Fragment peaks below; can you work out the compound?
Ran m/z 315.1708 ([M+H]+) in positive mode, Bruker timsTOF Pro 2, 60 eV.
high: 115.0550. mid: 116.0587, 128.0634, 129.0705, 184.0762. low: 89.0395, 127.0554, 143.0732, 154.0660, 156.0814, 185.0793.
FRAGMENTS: 184.0762 C12H10NO+
FORMULA: C18H22N2O3
RDBE: 9
SMILES: COC1CC(CO)N(C(=O)c2ccc(-c3ccccc3)n2C)C1
